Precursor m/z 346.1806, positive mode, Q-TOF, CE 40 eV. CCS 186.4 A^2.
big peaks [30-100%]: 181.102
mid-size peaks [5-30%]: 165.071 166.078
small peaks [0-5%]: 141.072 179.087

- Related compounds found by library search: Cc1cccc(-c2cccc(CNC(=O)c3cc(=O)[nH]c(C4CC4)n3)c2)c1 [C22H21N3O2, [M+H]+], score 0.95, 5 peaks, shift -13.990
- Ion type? [M+H]+
- Neutral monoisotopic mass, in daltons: 345.1729
- Formula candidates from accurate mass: C23H23NO2 (+1.3 ppm), C11H26F2N5O3P (-2.3 ppm), C10H28ClN7O2S (+5.7 ppm), C12H29ClFN5OS (-9.3 ppm); 46 CHNOPSFCl formulas within 10 ppm
- From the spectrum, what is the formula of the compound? C23H23NO2
- Present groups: carboxylic acid, secondary amine, benzene ring
- Structure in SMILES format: c1cc(-c2cccc(CNC(Cc3ccccc3)C(=O)O)c2)ccc1C
